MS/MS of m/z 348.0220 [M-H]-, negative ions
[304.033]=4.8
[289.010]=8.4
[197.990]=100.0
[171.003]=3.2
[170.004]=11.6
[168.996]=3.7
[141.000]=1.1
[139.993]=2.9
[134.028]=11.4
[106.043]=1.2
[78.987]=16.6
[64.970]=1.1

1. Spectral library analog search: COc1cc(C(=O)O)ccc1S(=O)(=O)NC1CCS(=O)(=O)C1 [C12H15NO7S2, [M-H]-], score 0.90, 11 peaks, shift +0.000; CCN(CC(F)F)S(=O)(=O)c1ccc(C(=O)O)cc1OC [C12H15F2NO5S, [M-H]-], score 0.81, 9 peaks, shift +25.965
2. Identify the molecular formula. C12H15NO7S2
3. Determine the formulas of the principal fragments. 197.990 C4H8NO4S2-, 170.004 C7H6O3S-, 78.987 CH3O2S-
4. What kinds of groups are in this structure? carboxylic acid; sulfone; methoxy; sulfonamide; benzene ring
5. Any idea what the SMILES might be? c1cc(C(=O)O)cc(OC)c1S(=O)(=O)N1CCS(=O)(=O)CC1
6. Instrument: Bruker timsTOF Pro 2
7. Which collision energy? 40 eV
8. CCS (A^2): 179.2
